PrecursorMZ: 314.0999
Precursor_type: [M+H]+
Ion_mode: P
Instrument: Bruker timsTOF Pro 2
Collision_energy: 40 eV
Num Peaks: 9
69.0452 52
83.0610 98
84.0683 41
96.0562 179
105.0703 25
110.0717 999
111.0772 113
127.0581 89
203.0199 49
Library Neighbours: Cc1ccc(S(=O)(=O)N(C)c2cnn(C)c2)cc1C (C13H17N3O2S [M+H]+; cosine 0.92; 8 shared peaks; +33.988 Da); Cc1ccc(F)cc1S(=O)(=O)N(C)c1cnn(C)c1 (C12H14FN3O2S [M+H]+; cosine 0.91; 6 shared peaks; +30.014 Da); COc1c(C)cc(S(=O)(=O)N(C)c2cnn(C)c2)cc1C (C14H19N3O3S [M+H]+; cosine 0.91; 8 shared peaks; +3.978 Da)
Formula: C13H19N3O2S2
Precursor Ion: C13H20N3O2S2+
Rdbe: 6
Smiles: CN(c1cnn(C)c1)S(=O)(=O)c1ccc(C(C)(C)C)s1
